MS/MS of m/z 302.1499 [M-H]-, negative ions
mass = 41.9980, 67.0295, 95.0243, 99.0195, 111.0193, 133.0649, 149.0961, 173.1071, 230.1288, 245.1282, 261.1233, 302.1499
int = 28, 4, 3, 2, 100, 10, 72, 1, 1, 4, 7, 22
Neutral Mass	303.1583
Formula	C16H21N3O3
Fragments	149.0961 C10H13O-, 133.0649 C9H9O-, 111.0193 C4H3N2O2-, 67.0295 C3H3N2-, 41.9980 CNO-
Rdbe	8
Smiles	n1onc(NC(=O)C(C)Oc2ccc(C(C)(C)C)cc2)c1C
Name	2-(4-tert-butylphenoxy)-N-(4-methyl-1,2,5-oxadiazol-3-yl)propanamide
Instrument	Orbitrap ID-X
Collision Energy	NCE 20/30/60 merged
